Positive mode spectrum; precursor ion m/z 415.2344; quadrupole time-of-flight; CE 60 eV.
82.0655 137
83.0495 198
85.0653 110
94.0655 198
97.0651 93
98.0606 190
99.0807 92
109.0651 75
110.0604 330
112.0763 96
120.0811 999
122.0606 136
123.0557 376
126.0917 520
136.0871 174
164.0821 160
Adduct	[M+H]+
Neutral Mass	414.2267
Formula	C22H30N4O4
Groups	amide, methoxy, tertiary amine, benzene ring, piperidine
Smiles	COC1(c2nc(C3CCOCC3)no2)CCN(CC(=O)N(C)c2ccccc2)CC1
